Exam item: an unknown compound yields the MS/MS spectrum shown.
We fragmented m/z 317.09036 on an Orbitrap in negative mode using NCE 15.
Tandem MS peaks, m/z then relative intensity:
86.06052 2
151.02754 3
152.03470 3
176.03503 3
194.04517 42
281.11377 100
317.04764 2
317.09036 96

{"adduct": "[M+Cl]-", "formula": "C13H18N2O5", "smiles": "CC(C)C(=O)NC(CO)C(O)c1ccc([N+](=O)[O-])cc1", "name": "Corynecin III"}
